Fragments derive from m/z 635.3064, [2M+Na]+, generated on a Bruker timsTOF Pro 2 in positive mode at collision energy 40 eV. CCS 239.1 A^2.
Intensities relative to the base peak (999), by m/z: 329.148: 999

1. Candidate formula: C16H22N2O4
2. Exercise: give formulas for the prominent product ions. 329.148 C16H22N2NaO4+
